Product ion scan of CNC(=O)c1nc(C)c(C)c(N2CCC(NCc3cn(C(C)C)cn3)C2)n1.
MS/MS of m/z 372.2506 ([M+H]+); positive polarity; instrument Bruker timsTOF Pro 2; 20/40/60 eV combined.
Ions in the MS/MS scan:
+++, > 30 %: 81.0450 [C4H5N2+] 123.0921 [C7H11N2+] 372.2515 [C19H30N7O+]. ++, 5–30 %: 248.1507 [C12H18N5O+].
Collision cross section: 194.7
